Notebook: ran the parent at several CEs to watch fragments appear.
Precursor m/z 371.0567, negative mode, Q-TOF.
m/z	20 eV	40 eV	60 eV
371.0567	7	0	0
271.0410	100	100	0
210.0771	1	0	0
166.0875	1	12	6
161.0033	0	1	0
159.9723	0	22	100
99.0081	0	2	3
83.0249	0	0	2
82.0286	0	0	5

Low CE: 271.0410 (C12H13Cl2N2O-) most intense. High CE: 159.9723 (C6H4Cl2N-) most intense.
1. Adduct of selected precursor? [M-H]-
2. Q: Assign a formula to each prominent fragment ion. 271.0410 C12H13Cl2N2O-, 166.0875 C9H12NO2-, 159.9723 C6H4Cl2N-
3. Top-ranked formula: C16H18Cl2N2O4
4. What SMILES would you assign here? O=C(O)CCC(=O)N1CCCCC1C(=O)Nc1cc(Cl)ccc1Cl
